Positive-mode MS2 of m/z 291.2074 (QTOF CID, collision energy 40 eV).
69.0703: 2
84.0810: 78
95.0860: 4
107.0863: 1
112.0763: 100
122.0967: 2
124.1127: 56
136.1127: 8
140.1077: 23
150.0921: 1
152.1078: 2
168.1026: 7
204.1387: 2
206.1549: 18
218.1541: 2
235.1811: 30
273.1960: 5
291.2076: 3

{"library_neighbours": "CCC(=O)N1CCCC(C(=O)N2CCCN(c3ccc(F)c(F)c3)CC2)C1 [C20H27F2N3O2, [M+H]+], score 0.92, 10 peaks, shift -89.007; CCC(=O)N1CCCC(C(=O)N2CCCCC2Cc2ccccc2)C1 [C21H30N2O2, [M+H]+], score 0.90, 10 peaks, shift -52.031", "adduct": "[M+H]+", "formula": "C17H26N2O2", "precursor_ion": "C17H27N2O2+", "fragments": "235.1811 C14H23N2O+, 140.1077 C8H14NO+, 124.1127 C8H14N+, 112.0763 C6H10NO+, 84.0810 C5H10N+", "smiles": "CCC(=O)N1CCCC(C(=O)N2CC3CC=CCC3C2)C1"}
